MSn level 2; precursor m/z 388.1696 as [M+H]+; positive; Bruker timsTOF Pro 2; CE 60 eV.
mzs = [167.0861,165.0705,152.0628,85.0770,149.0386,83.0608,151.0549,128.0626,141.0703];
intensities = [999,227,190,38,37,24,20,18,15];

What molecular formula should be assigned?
C20H25N3O3S
Candidate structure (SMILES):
CN(C)S(=O)(=O)N1CCN(C(=O)Cc2ccc(-c3ccccc3)cc2)CC1
